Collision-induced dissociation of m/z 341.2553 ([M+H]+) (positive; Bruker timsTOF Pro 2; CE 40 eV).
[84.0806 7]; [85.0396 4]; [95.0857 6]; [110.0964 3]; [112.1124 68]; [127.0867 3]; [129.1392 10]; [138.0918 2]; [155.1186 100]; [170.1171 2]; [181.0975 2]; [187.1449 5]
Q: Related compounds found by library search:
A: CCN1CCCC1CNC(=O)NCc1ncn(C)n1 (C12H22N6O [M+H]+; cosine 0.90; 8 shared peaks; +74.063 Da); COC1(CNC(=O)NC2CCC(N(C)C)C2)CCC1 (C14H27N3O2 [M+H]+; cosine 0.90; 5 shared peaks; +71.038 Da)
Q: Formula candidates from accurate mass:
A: C17H32N4O3 (+1.7 ppm), C15H34F2N4S (+2.3 ppm), C17H32F4N2 (-6.3 ppm); 13 CHNOPSFCl formulas within 10 ppm
Q: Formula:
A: C17H32N4O3
Q: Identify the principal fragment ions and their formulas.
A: 187.1449 C9H19N2O2+, 155.1186 C8H15N2O+, 129.1392 C7H17N2+, 112.1124 C7H14N+, 95.0857 C7H11+, 85.0396 C3H5N2O+, 84.0806 C5H10N+
Q: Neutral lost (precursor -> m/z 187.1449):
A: C8H14N2O
Q: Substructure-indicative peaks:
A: 84.0806 = tetrahydropyridinium (piperidine type)
Q: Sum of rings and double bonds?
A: 4
Q: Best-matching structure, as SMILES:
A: COCCC(=O)N1CCC(NC(=O)NCC2CCCCCN2)CC1
